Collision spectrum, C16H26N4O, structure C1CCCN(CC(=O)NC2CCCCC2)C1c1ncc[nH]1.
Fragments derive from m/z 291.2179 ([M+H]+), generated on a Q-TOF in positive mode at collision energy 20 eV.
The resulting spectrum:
Strong (> 30 %)	223.181 [C13H23N2O+]
Medium (5–30 %)	192.114 [C10H14N3O+], 291.219 [C16H27N4O+], 164.119 [C9H14N3+]
